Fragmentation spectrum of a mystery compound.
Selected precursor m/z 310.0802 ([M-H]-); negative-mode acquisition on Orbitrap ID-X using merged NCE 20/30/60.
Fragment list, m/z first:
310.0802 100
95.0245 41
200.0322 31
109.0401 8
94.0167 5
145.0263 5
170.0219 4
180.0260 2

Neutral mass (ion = [M-H]-): 310.0802 + 1.0073 = 311.0875 Da.
For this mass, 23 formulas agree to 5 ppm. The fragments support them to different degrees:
C14H12F3N3O2 -2.2 ppm, 100%
C9H18N3O7P -2.4 ppm, 100%
C11H13N5O6 +2.9 ppm, 95%
Tie-break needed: C14H12F3N3O2 = C9H18N3O7P on fragment coverage. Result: C14H12F3N3O2 (-2.2 ppm, RDBE 9).
Fragment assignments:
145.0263 C7H4F3-, loss of C7H7N3O2
109.0401 C5H5N2O-, loss of C9H6F3NO
95.0245 C4H3N2O-, loss of C10H8F3NO
94.0167 C4H2N2O-, loss of C10H9F3NO
Bond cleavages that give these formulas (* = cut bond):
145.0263 *c1ccc(C(F)(F)F)cc1
109.0401 *c1cnc(OC)nc1
95.0245 *Oc1ncc(*)cn1
94.0167 *Oc1ncc(*)cn1
Spectrum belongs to 2-METHOXY-N-{[4-(TRIFLUOROMETHYL)PHENYL]METHYL}PYRIMIDINE-5-CARBOXAMIDE (C14H12F3N3O2); structure given as COc1ncc(C(=O)NCc2ccc(C(F)(F)F)cc2)cn1.
